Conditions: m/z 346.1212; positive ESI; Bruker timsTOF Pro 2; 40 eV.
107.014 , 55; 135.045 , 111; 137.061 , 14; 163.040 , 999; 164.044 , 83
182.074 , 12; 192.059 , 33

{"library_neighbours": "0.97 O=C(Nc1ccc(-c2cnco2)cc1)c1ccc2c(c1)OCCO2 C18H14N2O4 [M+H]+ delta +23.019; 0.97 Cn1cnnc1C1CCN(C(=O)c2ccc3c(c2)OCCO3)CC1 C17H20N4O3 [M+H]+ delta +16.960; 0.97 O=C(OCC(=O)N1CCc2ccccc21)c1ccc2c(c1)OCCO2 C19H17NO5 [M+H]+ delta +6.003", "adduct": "[M+H]+", "neutral_mass": "345.1132", "formula": "C19H20ClNO3", "name": "N-(3-chloro-2,6-diethylphenyl)-2,3-dihydro-1,4-benzodioxine-6-carboxamide", "smiles": "CCc1ccc(Cl)c(CC)c1NC(=O)c1ccc2c(c1)OCCO2"}
